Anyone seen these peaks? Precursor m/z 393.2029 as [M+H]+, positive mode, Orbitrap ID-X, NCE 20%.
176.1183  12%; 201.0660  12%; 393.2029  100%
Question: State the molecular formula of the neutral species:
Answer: C21H24N6O2
Question: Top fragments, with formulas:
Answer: 201.0660 C11H9N2O2+; 176.1183 C10H14N3+
Question: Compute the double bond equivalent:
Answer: 13
Question: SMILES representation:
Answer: Cc1ccc(N2CCCC(NC(=O)c3ccc(-n4c(C)c[nH]c4=O)cc3)C2)nn1
Question: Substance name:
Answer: 4-(5-methyl-2-oxo-2,3-dihydro-1H-imidazol-1-yl)-N-[1-(6-methylpyridazin-3-yl)piperidin-3-yl]benzamide
